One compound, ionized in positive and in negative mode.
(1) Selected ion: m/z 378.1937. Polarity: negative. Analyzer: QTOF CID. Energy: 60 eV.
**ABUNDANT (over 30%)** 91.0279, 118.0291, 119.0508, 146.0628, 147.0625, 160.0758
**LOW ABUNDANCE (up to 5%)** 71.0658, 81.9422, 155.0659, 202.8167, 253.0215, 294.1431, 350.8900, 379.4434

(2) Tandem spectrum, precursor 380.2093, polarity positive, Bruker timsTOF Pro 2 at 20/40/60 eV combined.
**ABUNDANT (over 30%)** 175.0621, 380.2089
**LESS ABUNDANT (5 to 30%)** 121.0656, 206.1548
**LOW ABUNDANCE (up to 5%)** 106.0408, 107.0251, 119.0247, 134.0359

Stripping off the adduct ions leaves 379.2010 from 378.1937 as [M-H]-, 379.2020 from 380.2093 as [M+H]+.
formula: C21H25N5O2
fragments: from the [M-H]- precursor, 160.0758 C10H10NO-, 146.0628 C9H8NO-, 119.0508 C8H7O-
smiles: COc1ccc(C2CCCCCN2C(=O)Nc2ccc3nc(C)nn3c2)cc1
